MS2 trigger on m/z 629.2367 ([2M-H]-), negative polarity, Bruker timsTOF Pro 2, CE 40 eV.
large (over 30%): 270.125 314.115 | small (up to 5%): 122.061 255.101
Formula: C16H17N3O4
Fragments: 314.115 C16H16N3O4-; 270.125 C15H16N3O2-
Smiles: COc1cc(NC(=O)C2CC2c2cnn(C)c2)ccc1C(=O)O
